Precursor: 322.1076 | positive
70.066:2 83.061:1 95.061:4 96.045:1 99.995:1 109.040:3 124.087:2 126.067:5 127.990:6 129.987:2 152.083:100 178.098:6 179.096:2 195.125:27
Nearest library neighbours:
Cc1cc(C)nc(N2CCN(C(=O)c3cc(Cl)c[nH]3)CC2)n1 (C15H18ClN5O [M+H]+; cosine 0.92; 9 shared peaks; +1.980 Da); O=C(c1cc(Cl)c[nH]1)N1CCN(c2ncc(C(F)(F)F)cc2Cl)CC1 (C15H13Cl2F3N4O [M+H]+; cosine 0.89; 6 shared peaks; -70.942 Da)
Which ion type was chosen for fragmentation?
[M+H]+
Formula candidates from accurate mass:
C14H16ClN5O2 (+3.3 ppm), C10H14F3N7S (+6.1 ppm), C19H16ClN3 (-9.2 ppm), C11H16FN3O7 (+9.6 ppm); 61 CHNOPSFCl formulas within 10 ppm
So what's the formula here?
C14H16ClN5O2
functional_groups:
amide, methoxy, piperazine, pyrimidine, aryl chloride
Inferred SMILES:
COc1ccnc(N2CCN(C(=O)c3cc(Cl)c[nH]3)CC2)n1
Instrument:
Bruker timsTOF Pro 2
Energy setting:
40 eV
CCS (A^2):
174.4
